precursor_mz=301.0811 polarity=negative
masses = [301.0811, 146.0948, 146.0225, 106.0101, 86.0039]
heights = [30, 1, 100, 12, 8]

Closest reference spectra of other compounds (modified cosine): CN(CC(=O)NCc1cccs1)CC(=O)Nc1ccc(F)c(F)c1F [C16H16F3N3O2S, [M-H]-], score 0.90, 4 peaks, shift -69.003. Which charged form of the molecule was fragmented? [M-H]-. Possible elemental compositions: C9H23N2O3PS2 (-1.3 ppm), C13H13F3N2O3 (+1.8 ppm), C8H17ClF2N6S (-2.7 ppm), C21H12F2 (-7.7 ppm); 52 CHNOPSFCl formulas within 10 ppm. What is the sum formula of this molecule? C13H13F3N2O3. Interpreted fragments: 146.0225 C6H3F3N-, 106.0101 C6HFN-. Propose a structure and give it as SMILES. c1c(NC(=O)C(=O)NC2CCOCC2)cc(F)c(F)c1F. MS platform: Bruker timsTOF Pro 2. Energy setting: stepped 20/40/60 eV. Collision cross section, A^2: 168.2.
